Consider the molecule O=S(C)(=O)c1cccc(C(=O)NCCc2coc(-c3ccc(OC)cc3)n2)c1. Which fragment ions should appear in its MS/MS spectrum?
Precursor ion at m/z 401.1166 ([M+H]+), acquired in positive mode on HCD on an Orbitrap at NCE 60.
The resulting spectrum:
m/z = 43.018, relInt = 2, label = C2H3O+ / m/z = 53.002, relInt = 3, label = C3HO+ / m/z = 69.033, relInt = 44 / m/z = 91.054, relInt = 3, label = C7H7+ / m/z = 121.064, relInt = 7 / m/z = 133.065, relInt = 3, label = C9H9O+ / m/z = 134.060, relInt = 100, label = C8H8NO+ / m/z = 135.044, relInt = 6 / m/z = 147.080, relInt = 3 / m/z = 174.091, relInt = 21, label = C11H12NO+ / m/z = 183.011, relInt = 11, label = C8H7O3S+ / m/z = 202.086, relInt = 13, label = C12H12NO2+
